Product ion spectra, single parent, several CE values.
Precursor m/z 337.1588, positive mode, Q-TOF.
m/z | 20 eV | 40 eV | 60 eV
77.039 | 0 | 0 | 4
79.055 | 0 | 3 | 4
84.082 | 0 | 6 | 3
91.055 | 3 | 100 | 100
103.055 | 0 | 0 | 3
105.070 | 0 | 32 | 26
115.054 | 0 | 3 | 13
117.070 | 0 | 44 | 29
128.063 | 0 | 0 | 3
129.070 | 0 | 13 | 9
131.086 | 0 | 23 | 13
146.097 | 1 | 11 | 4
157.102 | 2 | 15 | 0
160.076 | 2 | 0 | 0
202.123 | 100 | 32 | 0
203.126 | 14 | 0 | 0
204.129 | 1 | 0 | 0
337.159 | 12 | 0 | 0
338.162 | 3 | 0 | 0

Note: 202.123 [C13H16NO+] is the top peak at low CE, replaced by 91.055 [C7H7+] once the energy is high.
adduct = [M+H]+
fragments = 202.123 C13H16NO+; 157.102 C12H13+; 146.097 C10H12N+; 131.086 C10H11+; 129.070 C10H9+; 117.070 C9H9+; 115.054 C9H7+; 105.070 C8H9+
formula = C17H24N2O3S
smiles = C(=O)(NC1CCS(=O)(=O)C1)N1CCCC(c2ccccc2)CC1
